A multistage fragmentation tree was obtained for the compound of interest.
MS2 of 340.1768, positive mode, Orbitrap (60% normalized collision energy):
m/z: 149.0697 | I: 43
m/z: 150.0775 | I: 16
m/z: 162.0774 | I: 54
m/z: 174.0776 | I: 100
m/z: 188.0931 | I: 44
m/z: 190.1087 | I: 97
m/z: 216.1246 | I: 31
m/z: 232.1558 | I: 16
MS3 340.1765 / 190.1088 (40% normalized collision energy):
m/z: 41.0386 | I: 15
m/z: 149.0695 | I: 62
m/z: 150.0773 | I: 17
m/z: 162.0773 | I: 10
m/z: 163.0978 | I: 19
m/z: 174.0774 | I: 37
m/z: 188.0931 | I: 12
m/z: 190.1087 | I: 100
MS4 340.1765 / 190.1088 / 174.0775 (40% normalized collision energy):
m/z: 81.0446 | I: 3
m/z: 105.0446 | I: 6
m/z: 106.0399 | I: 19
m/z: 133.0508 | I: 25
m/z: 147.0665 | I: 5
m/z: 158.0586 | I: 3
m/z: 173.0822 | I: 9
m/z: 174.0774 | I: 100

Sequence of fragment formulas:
C18H22N5O2+, minus C9H10O2 gives C9H12N5+, minus CH4 gives C8H8N5+
{"adduct": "[M+H]+", "formula": "C18H21N5O2", "smiles": "C1(CN(CCC)c2ncnc3c2ncn3C)COc2ccccc2O1"}
